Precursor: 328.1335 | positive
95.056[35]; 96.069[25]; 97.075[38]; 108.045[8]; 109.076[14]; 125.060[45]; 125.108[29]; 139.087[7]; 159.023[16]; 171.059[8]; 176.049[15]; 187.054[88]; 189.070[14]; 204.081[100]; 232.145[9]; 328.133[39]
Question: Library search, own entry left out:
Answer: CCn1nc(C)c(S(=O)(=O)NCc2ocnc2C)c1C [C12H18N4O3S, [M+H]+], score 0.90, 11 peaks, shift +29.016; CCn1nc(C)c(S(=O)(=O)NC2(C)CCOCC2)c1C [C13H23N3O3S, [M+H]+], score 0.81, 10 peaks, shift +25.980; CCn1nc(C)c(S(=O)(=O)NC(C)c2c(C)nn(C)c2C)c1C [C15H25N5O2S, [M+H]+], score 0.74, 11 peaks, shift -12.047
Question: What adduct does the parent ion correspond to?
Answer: [M+H]+
Question: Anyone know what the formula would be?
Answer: C14H21N3O4S
Question: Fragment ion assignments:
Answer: 204.081 C7H14N3O2S+; 187.054 C7H11N2O2S+; 125.108 C7H13N2+; 125.060 C7H9O2+; 97.075 C5H9N2+
Question: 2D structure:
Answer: CCn1nc(C)c(S(=O)(=O)NC(COC)c2ccco2)c1C
Question: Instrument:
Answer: Bruker timsTOF Pro 2
Question: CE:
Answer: stepped 20/40/60 eV
Question: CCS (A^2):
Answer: 171.5
